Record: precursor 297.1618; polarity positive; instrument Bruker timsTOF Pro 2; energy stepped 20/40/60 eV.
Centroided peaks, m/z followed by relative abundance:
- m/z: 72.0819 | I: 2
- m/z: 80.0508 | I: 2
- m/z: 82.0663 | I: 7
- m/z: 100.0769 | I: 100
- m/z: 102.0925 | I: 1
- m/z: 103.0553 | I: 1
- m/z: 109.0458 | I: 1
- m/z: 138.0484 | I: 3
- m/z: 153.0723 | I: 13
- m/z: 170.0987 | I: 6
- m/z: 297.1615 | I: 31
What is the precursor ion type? [M+H]+
What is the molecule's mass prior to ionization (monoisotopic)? 296.1536
Formula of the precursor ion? C15H22FN2O3+
Precursor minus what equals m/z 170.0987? C6H9NO2
Identify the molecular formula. C15H21FN2O3
RDBE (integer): 6
In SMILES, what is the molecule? COc1ccc(CCNC(=O)C2NCCOC2C)cc1F
